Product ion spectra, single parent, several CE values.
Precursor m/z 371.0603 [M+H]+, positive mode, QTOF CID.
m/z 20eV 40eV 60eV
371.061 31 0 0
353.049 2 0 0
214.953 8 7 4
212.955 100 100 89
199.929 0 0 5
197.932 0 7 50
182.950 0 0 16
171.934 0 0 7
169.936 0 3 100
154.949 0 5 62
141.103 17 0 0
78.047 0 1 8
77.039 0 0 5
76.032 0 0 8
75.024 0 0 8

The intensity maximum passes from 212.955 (C8H6BrO2+) at low energy to 169.936 (C6H3BrO+) at high energy.
1. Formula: C15H19BrN2O4
2. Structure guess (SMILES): CNC(=O)CC1CN(C(=O)c2c(Br)cccc2OC)CC1O
